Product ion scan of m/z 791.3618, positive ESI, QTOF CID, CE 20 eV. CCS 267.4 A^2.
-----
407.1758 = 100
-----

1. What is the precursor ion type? [2M+Na]+
2. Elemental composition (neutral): C19H26F2N2O4
3. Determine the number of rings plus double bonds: 7
